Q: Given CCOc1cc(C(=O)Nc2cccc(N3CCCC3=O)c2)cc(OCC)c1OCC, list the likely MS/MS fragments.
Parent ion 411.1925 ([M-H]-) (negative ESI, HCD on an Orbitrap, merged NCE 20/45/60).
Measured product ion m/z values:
```text
67.0183, 12 C4H3O-
120.0085, 5
122.0002, 8
123.0081, 5
149.0474, 5
151.0392, 17
163.9980, 4
169.0497, 10
295.0714, 14
324.0743, 23
352.1060, 4 C19H16N2O5-
353.1138, 88 C19H17N2O5-
367.1297, 9 C20H19N2O5-
381.1452, 3 C21H21N2O5-
382.1533, 5 C21H22N2O5-
411.1925, 100 C23H27N2O5-
```
